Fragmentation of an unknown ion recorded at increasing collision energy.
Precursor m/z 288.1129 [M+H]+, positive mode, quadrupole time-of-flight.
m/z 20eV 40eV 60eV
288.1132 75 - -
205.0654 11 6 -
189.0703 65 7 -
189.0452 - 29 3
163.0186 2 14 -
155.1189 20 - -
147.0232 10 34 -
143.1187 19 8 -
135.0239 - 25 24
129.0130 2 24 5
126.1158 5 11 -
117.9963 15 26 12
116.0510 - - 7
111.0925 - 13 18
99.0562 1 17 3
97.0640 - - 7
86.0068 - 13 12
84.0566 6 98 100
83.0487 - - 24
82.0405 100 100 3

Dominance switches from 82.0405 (C3H4N3+) to 84.0566 (C3H6N3+) across the collision energy range.
{"fragments": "205.0654 C7H13N2O3S+; 189.0703 C7H13N2O2S+; 189.0452 C5H9N4O2S+; 163.0186 C4H7N2O3S+; 147.0232 C4H7N2O2S+; 143.1187 C7H15N2O+; 135.0239 C3H7N2O2S+; 129.0130 C4H5N2OS+", "formula": "C10H17N5O3S", "smiles": "CC(C)N1CCC(NS(=O)(=O)c2cnnn2C)C1=O"}
